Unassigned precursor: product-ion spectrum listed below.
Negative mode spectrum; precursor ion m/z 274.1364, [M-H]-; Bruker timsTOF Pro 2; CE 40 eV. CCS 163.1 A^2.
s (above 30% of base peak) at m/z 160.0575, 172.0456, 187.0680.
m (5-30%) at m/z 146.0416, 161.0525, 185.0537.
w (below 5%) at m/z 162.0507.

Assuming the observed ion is [M-H]-, M is 274.1364 + 1.0073 = 275.1437 Da.
Candidate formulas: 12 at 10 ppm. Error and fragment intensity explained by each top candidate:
C15H18FN3O +1.0 ppm, 100%
C8H15F2N9 +6.6 ppm, 99%
C10H21N5O2S +7.6 ppm, 100%
Fragment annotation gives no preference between C15H18FN3O and C10H21N5O2S; C15H18FN3O is the formula (+1.0 ppm, RDBE 8).
Peak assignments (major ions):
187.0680 C11H8FN2-, loss of C4H9NO
185.0537 C11H6FN2-, loss of C4H11NO
172.0456 C10H5FN2-, loss of C5H12NO
161.0525 C9H6FN2-, loss of C6H11NO
160.0575 C10H7FN-, loss of C5H10N2O
146.0416 C9H5FN-, loss of C6H12N2O
Each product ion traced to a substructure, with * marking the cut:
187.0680 *C(C)Nc1ccnc2cc(F)ccc12
172.0456 *C(*)Nc1ccnc2cc(F)ccc12
161.0525 *Nc1ccnc2cc(F)ccc12
146.0416 *c1ccnc2cc(F)ccc12
Taken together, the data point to CCN(C)C(=O)C(C)Nc1ccnc2cc(F)ccc12 (C15H18FN3O).
Record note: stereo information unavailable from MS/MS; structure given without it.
